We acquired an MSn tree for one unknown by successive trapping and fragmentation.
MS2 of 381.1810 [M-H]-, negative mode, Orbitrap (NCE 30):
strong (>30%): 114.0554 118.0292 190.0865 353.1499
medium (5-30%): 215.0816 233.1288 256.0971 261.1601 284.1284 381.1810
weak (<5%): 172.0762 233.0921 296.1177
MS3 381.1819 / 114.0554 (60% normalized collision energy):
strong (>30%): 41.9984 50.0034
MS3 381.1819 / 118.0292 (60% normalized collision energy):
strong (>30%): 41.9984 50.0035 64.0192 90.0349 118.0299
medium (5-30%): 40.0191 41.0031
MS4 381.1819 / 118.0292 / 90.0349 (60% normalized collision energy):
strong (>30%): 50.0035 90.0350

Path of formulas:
C22H25N2O4-, minus C15H21NO3 gives C7H4NO-, minus CO gives C6H4N-
Best-fit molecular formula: C22H26N2O4. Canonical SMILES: CCOc1ccccc1C(=O)N1CCCC1C(=O)NCCc1ccc(O)cc1.
